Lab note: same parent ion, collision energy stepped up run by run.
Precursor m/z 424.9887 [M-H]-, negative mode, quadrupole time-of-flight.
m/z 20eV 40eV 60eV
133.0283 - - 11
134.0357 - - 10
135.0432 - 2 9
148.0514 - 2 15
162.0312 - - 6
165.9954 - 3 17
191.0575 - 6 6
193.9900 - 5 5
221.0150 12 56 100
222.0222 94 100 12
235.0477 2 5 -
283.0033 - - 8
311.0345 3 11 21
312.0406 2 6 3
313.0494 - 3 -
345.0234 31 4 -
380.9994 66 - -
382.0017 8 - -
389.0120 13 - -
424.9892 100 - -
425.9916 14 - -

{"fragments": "389.0120 C16H10ClN4O4S-; 380.9994 C15H11Cl2N4O2S-; 345.0234 C15H10ClN4O2S-", "formula": "C16H12Cl2N4O4S", "smiles": "O=C(O)CCc1nc2c(=O)[nH]c(SCc3c(Cl)cccc3Cl)nc2nc1O"}
